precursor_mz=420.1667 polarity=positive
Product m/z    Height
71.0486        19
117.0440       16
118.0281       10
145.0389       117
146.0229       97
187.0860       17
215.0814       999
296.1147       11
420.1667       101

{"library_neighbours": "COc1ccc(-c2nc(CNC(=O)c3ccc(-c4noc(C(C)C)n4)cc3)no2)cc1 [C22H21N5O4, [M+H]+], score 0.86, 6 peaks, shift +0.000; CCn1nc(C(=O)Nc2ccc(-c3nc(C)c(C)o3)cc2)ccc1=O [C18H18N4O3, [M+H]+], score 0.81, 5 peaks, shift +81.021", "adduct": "[M+H]+", "neutral_mass": "419.1594", "candidate_formulas": "C22H21N5O4 (+0.2 ppm), C11H26FN7O7S (-1.0 ppm), C17H30ClN5OS2 (+3.3 ppm), C16H30N5O2PS2 (+3.7 ppm), C21H24F2N3O2P (+4.8 ppm); 73 CHNOPSFCl formulas within 5 ppm", "formula": "C22H21N5O4", "smiles": "CC(C)c1nc(-c2ccc(C(=O)NCc3noc(COc4ccccc4)n3)cc2)no1", "name": "N-{[5-(PHENOXYMETHYL)-1,2,4-OXADIAZOL-3-YL]METHYL}-4-[5-(PROPAN-2-YL)-1,2,4-OXADIAZOL-3-YL]BENZAMIDE", "instrument": "Orbitrap ID-X", "collision_energy": "merged NCE 15/20/60"}
